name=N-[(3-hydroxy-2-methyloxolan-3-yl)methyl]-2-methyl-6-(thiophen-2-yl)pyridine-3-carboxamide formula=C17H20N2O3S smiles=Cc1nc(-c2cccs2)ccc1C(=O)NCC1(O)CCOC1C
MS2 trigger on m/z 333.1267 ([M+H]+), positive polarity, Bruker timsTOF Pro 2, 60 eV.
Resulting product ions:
- 103.0548 0.05
- 115.0548 0.02
- 121.0110 0.03
- 130.0657 0.13
- 133.0110 0.06
- 134.0182 0.04
- 140.0500 0.08
- 141.0572 0.09
- 147.0269 0.81
- 149.0229 0.05
- 159.0142 0.04
- 173.0300 0.32
- 174.0375 1.00
- 176.0395 0.09
- 202.0324 0.23
- 204.0370 0.03
